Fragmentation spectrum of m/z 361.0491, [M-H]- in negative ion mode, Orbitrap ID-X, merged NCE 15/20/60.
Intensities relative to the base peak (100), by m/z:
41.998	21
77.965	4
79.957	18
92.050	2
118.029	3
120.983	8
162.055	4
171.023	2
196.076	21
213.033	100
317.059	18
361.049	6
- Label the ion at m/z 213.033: C8H9N2O3S-
- Chemical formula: C16H14N2O6S
- Number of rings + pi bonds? 11
- Structural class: Anilides
- Substructures: carboxylic acid; amide; sulfonamide; benzene ring
- Report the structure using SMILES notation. CC(=O)NS(=O)(=O)c1ccc(NC(=O)c2ccccc2C(=O)O)cc1
- State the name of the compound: Phthalylsulfacetamide
